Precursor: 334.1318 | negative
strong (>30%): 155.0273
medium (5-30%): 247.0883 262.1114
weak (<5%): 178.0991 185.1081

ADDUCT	[M-H]-
NEUTRAL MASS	335.1401
FORMULA	C17H22ClN3O2
FRAGMENTS	262.1114 C14H17ClN3-; 155.0273 C8H8ClO-
SMILES	Cc1cc(OC(C)C(=O)Nc2c(C)nn(C)c2C)cc(C)c1Cl
INSTRUMENT	Bruker timsTOF Pro 2
COLLISION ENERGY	40 eV
CCS	185.3
